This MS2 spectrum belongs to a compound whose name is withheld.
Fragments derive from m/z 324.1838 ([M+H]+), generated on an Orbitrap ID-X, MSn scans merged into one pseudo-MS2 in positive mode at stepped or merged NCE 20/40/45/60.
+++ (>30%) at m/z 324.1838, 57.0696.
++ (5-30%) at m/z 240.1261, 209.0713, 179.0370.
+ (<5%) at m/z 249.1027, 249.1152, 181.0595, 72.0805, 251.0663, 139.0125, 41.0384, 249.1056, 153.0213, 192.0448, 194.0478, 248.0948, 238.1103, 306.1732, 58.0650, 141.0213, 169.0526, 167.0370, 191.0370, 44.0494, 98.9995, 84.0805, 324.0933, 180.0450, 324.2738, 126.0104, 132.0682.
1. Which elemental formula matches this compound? C17H26ClN3O
2. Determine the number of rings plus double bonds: 6
3. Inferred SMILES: CCN1CCN(c2c(Cl)cccc2NC(=O)C(C)(C)C)CC1
